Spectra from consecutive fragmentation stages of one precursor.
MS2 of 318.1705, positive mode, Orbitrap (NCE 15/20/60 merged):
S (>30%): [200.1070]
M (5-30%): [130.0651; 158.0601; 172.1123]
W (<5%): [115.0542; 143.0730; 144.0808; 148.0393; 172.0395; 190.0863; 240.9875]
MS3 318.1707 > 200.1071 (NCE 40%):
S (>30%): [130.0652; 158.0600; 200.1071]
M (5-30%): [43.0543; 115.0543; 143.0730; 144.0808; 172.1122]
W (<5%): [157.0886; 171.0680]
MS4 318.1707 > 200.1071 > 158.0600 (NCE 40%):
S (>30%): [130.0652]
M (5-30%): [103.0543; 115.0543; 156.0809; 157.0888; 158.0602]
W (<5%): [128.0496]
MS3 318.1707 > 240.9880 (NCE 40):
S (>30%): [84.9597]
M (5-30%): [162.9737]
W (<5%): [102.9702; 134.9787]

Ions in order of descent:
C18H24NO4+ -(C5H10O3)-> C13H14NO+ -(C3H6)-> C10H8NO+
1. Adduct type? [M+H]+
2. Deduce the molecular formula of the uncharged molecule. C18H23NO4
3. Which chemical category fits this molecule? Indoles and derivatives
4. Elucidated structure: C1(=O)N(CCC)c2ccccc2C1(O)C1COC(C)(C)CC1=O
5. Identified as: 3-(6,6-dimethyl-4-oxotetrahydro-2H-pyran-3-yl)-3-hydroxy-1-propyl-1,3-dihydro-2H-indol-2-one
